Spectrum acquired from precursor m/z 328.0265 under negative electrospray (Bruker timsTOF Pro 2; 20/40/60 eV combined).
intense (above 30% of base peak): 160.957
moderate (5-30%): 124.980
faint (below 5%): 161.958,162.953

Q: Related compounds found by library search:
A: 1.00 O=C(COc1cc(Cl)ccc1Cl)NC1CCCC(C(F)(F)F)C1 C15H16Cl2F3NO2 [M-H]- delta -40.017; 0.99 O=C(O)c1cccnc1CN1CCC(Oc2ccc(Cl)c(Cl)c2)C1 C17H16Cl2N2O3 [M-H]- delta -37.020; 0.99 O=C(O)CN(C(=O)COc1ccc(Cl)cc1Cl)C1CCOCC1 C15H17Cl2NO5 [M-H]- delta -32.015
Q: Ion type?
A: [M-H]-
Q: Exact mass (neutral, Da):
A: 329.0334
Q: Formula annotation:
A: C13H13Cl2N3O3
Q: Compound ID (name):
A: 2-(2,5-dichlorophenoxy)-N-[1-(3-methyl-1,2,4-oxadiazol-5-yl)ethyl]acetamide
Q: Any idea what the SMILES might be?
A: Cc1noc(C(C)NC(=O)COc2cc(Cl)ccc2Cl)n1
